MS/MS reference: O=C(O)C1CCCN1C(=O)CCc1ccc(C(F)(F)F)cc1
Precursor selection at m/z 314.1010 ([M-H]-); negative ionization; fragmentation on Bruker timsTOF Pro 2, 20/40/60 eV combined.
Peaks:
tall	114.056 314.101
medium	250.105
short	145.027 171.042 199.038 270.111
